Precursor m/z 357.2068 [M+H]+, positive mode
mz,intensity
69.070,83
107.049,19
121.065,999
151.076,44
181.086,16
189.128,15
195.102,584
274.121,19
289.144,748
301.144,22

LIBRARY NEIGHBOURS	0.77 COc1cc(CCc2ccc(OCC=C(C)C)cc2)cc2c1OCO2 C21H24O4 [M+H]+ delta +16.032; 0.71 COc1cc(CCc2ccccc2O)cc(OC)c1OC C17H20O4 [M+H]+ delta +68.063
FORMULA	C22H28O4
NEUTRAL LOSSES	C5H8 (isoprene (C5H8)) to 289.144
CLASS	Stilbenes
SMILES	COc1cc(CCc2ccc(OCC=C(C)C)cc2)cc(OC)c1OC
INSTRUMENT	Orbitrap ID-X
COLLISION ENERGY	20% (normalized)
